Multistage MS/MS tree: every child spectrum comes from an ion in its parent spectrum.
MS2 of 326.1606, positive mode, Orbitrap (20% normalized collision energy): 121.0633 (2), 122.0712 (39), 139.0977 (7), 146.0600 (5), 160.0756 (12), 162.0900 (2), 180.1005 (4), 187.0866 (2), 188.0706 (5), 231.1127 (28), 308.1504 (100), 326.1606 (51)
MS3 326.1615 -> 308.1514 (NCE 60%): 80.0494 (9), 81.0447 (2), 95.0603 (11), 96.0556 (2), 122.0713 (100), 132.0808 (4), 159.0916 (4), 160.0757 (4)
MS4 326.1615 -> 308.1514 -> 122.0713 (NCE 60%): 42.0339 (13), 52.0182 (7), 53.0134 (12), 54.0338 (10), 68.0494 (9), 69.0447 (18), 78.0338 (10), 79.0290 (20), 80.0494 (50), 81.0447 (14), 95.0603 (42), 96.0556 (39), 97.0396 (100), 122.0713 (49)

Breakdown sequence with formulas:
C17H20N5O2+ -(H2O)-> C17H18N5O+ -(C11H10N2O)-> C6H8N3+
ADDUCT	[M+H]+
FORMULA	C17H19N5O2
CLASS	N-alkylindoles
SMILES	Cn1ccc2c(OCC(=O)NCCNc3ncccn3)cccc21
